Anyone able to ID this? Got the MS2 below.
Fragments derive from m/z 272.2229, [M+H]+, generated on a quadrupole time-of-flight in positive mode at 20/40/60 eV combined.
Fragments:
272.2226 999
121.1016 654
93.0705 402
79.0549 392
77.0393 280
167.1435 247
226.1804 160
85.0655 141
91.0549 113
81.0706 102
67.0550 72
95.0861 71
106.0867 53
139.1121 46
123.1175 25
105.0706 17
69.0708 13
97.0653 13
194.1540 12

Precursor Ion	C15H30NO3+
Fragments	121.1016 C9H13+; 93.0705 C7H9+; 79.0549 C6H7+
Formula	C15H29NO3
Rdbe	2
Smiles	CCOC1CC(NCC(O)COC)C12CCCCC2
Name	(2S)-1-({3-ethoxyspiro[3.5]nonan-1-yl}amino)-3-methoxypropan-2-ol
